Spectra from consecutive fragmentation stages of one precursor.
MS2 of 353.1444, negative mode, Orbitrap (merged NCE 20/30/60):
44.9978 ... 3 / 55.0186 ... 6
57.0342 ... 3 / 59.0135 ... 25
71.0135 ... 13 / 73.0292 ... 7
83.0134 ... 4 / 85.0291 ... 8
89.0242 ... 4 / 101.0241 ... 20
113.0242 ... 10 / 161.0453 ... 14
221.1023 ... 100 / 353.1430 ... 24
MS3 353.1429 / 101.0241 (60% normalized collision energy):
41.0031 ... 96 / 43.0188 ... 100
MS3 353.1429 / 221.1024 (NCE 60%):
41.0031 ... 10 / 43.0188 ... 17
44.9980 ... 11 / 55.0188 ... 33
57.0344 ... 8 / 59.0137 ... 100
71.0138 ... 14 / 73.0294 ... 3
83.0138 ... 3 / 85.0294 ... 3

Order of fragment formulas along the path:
C14H25O10-, minus C10H20O7 gives C4H5O3-
C14H25O10-, minus C5H8O4 gives C9H17O6-
adduct: [M-H]-
formula: C14H26O10
smiles: C(O)C1OC(OCCC)C(OC2OCC(O)C(O)C2O)C(O)C1O
